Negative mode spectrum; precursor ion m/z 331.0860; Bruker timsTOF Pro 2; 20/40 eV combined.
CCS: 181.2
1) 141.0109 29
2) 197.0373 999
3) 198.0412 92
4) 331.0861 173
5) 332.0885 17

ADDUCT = [M-H]-
CANDIDATE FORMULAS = C10H23Cl2N4O2P (-0.9 ppm), C17H17ClN2O3 (+1.5 ppm), C15H13F5N2O (-4.6 ppm), C10H19F3N4OS2 (-5.9 ppm); 81 CHNOPSFCl formulas within 10 ppm
FORMULA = C17H17ClN2O3
FRAGMENTS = 197.0373 C10H10ClO2-
GROUPS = amide, benzene ring, pyridine, aryl chloride
SMILES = Cc1ccncc1NC(=O)Cc1cc(Cl)cc(OC2COC2)c1
NAME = 2-[3-chloro-5-(oxetan-3-yloxy)phenyl]-N-(4-methylpyridin-3-yl)acetamide
